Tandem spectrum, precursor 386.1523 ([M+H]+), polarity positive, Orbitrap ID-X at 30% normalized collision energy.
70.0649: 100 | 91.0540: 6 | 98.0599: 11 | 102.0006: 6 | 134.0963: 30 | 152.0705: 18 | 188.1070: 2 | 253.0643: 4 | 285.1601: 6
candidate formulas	C20H23N3O3S (-2.6 ppm), C17H25Cl2N5O (+3.7 ppm), C17H24ClF4NO2 (+4.8 ppm), C12H24FN5O6S (+4.9 ppm); 57 CHNOPSFCl formulas within 5 ppm
formula	C20H23N3O3S
diagnostic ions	70.0649 = pyrrolinium (proline/pyrrolidine immonium)
smiles	Cc1ccc(N2CC(C(=O)N3CCC(Oc4nccs4)C3)CC2=O)cc1C
